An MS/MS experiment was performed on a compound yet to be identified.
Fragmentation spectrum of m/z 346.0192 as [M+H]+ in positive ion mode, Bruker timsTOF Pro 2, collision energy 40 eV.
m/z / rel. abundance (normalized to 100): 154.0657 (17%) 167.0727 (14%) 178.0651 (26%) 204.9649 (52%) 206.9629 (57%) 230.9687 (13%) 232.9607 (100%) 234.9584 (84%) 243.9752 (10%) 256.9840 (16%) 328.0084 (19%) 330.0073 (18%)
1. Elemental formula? C15H12BrN3O2
2. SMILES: n1oc(-c2cc(Br)cc3ccccc23)nc1CC(=O)NC
3. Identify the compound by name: 2-[5-(3-bromonaphthalen-1-yl)-1,2,4-oxadiazol-3-yl]-N-methylacetamide
